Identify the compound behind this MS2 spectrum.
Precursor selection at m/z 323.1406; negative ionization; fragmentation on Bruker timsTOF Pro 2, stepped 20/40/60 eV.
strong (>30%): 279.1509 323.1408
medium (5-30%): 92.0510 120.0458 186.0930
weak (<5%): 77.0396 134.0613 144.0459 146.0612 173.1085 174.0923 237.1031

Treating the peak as [M-H]- leaves a neutral of 323.1406 + 1.0073 = 324.1479 Da.
Formula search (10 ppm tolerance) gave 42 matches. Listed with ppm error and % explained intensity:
C10H22FN6O3P +1.2 ppm, 97%
C19H20N2O3 +1.5 ppm, 99%
C9H18F2N8O3 +2.7 ppm, 97%
The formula C19H20N2O3 best accounts for the observed fragments, at +1.5 ppm and RDBE 11.
With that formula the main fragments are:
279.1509 C18H19N2O-, loss of carbon dioxide (CO2)
186.0930 C12H12NO-, loss of C7H7NO2
173.1085 C11H13N2-, loss of C8H6O3
134.0613 C8H8NO-, loss of C11H11NO2
120.0458 C7H6NO-, loss of C12H13NO2
92.0510 C6H6N-, loss of C13H13NO3
Fragment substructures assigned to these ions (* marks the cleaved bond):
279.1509 *c1cccc(C(=O)N2CCCC(Nc3ccccc3)C2)c1
186.0930 *c1cccc(C(=O)N2CCCC(*)C2)c1
173.1085 *N1CCCC(Nc2ccccc2)C1
92.0510 *Nc1ccccc1
So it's O=C(O)c1cccc(C(=O)N2CCCC(Nc3ccccc3)C2)c1, which fits C19H20N2O3.
